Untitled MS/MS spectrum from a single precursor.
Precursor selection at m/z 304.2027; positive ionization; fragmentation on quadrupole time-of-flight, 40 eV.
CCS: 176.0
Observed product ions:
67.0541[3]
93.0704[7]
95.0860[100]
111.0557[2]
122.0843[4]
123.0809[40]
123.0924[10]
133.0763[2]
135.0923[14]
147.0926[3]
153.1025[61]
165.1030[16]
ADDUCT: [M+H]+
FORMULA: C17H25N3O2
SMILES: C1COC(c2nccn2C)C1CNC(=O)C(C)=C1CCCC1
